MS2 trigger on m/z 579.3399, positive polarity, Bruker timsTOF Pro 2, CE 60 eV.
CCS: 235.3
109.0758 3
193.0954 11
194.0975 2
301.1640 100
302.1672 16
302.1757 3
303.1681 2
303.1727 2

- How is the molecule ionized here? [2M+Na]+
- Monoisotopic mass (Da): 278.1743
- Suggest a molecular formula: C14H22N4O2
- Which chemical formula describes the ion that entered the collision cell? C28H44N8NaO4+
- Can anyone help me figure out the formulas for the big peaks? 301.1640 C14H22N4NaO2+; 193.0954 C8H14N2NaO2+
- What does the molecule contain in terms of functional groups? amide, lactam, pyrazole
- Any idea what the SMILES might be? CCn1cc(CN(C(=O)C2CCNC2=O)C(C)C)cn1
